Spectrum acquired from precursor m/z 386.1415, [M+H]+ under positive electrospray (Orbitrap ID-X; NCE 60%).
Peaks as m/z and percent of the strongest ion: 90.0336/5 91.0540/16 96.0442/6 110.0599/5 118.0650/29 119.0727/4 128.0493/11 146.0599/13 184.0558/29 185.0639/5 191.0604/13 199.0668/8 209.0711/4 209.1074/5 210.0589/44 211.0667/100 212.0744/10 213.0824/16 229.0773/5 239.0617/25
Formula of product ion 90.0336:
C6H4N+
Identify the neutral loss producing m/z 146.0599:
C13H9FN4
Formula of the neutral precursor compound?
C22H16FN5O
Structure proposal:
O=C(c1nnn(-c2ccccc2F)c1-c1ccccn1)N1CCc2ccccc21
